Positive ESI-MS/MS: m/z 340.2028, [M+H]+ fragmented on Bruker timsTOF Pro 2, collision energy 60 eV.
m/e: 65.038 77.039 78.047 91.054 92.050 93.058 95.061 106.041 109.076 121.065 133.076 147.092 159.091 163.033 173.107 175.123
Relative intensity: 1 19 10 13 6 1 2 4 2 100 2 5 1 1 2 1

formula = C20H25N3O2
fragments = 147.092 C9H11N2+; 121.065 C8H9O+; 92.050 C6H6N+; 91.054 C7H7+; 78.047 C6H6+; 77.039 C6H5+
name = N-[(4-methoxyphenyl)methyl]-1-(6-methylpyridin-2-yl)piperidine-4-carboxamide
smiles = COc1ccc(CNC(=O)C2CCN(c3cccc(C)n3)CC2)cc1
